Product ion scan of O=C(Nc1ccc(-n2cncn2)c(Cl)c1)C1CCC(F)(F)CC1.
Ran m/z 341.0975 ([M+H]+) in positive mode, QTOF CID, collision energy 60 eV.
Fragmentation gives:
77.040;22 | 79.055;31 | 99.061;49 <C6H8F+> | 105.045;28 | 132.056;47 | 133.064;100 | 134.048;14 | 141.022;19 | 153.022;14 | 159.067;13 | 160.075;20 <C10H10NO+> | 168.033;40 | 194.036;28 <C10H9ClNO+> | 195.044;36 <C8H8ClN4+> | 196.028;33 | 249.054;99 <C11H10ClN4O+>
